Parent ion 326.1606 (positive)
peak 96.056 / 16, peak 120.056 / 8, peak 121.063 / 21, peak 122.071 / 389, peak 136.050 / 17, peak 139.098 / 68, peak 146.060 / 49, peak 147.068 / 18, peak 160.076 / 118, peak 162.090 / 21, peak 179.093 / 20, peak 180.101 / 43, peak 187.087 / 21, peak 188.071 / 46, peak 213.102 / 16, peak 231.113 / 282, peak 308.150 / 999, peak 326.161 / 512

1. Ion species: [M+H]+
2. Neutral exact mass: 325.1539
3. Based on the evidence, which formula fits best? C17H19N5O2
4. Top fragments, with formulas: 308.150 C17H18N5O+; 231.113 C13H15N2O2+; 160.076 C10H10NO+; 139.098 C6H11N4+; 122.071 C6H8N3+
5. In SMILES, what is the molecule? Cn1ccc2c(OCC(=O)NCCNc3ncccn3)cccc21
6. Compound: 2-[(1-methyl-1H-indol-4-yl)oxy]-N-[2-(2-pyrimidinylamino)ethyl]acetamide
7. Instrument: Orbitrap ID-X
8. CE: NCE 20%
